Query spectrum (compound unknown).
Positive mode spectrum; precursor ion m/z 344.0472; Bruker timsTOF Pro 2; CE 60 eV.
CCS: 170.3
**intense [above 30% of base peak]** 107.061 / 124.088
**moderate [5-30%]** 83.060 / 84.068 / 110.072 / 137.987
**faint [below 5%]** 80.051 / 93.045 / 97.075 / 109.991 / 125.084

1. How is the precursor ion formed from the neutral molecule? [M+H]+
2. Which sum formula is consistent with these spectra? C13H14ClN3O4S
3. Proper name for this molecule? 2-chloro-5-[(1,3,5-trimethyl-1H-pyrazol-4-yl)sulfamoyl]benzoic acid
4. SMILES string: Cc1nn(C)c(C)c1NS(=O)(=O)c1ccc(Cl)c(C(=O)O)c1
